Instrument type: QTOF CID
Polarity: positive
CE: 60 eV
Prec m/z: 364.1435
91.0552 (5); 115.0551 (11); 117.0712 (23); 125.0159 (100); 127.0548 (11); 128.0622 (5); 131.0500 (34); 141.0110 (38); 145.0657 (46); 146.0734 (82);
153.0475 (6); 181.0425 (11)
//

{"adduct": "[M+H]+", "neutral_mass": "363.1350", "formula": "C18H22ClN3O3", "fragments": "181.0425 C10H10ClO+, 145.0657 C10H9O+, 141.0110 C7H6ClO+, 131.0500 C9H7O+, 127.0548 C10H7+, 125.0159 C7H6Cl+, 117.0712 C9H9+, 115.0551 C9H7+", "diagnostic_ions": "125.0159 = chlorobenzyl, 91.0552 = benzyl/tropylium", "smiles": "o1nc(C(C)C)nc1CCC(=O)NC1CCCOc2cc(Cl)ccc21", "name": "N-(8-chloro-2,3,4,5-tetrahydro-1-benzoxepin-5-yl)-3-[3-(propan-2-yl)-1,2,4-oxadiazol-5-yl]propanamide"}
